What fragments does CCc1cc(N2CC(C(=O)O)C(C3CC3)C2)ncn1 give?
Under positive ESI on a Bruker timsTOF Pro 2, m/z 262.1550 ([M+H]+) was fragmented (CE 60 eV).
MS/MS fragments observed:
strong (30-100%): [94.053 [C5H6N2+] 107.061 [C6H7N2+] 108.068 [C6H8N2+] 121.064 [C8H9O+] 136.087 [C7H10N3+] 174.103 [C10H12N3+] 176.119 [C10H14N3+]]
medium (5-30%): [93.045 [C5H5N2+] 109.076 [C6H9N2+] 117.057 [C8H7N+] 132.081 133.077 [C8H9N2+] 134.074 149.108 159.092 [C10H11N2+] 160.087 [C9H10N3+]]
